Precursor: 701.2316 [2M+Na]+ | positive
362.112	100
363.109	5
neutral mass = 339.1219
formula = C18H17N3O4
rdbe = 12
instrument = Bruker timsTOF Pro 2
collision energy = 20/40 eV combined
ccs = 283.6
